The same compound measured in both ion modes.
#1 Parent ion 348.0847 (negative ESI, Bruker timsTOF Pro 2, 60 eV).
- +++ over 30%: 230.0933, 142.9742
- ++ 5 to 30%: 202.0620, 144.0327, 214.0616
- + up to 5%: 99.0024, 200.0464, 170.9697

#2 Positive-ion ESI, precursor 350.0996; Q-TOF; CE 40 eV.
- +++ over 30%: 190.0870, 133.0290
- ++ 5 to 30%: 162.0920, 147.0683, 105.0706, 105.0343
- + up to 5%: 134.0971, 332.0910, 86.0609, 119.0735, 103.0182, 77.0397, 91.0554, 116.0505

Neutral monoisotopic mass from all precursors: 349.0920 from 348.0847 as [M-H]-, 349.0923 from 350.0996 as [M+H]+.
Q: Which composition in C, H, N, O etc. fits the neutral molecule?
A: C16H19N3O2S2
Q: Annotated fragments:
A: from the [M+H]+ precursor, 190.0870 C11H12NO2+, 162.0920 C10H12NO+, 147.0683 C9H9NO+, 133.0290 C8H5O2+, 105.0343 C7H5O+
Q: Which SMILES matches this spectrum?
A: CCN(C)C(=O)c1cccc(C(=O)Nc2nc(C)c(SC)s2)c1
Q: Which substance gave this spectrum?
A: N1-ethyl-N1-methyl-N3-[4-methyl-5-(methylsulfanyl)-1,3-thiazol-2-yl]benzene-1,3-dicarboxamide
